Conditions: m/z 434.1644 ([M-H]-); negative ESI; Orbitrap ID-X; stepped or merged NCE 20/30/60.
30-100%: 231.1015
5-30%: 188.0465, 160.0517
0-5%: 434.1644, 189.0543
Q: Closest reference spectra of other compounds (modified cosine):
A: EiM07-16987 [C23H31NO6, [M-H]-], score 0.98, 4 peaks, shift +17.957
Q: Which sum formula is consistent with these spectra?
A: C22H29NO6S
Q: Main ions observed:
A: 231.1015 C14H15O3-; 188.0465 C11H8O3-; 160.0517 C10H8O2-
Q: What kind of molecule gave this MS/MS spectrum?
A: Organic acids and derivatives / Carboxylic acids and derivatives
Q: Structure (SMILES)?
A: o1c(=O)cc(CCCC)c2ccc(OC(C)C(=O)NC(CCSC)C(=O)O)c(C)c12
Q: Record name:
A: EiM07-16990
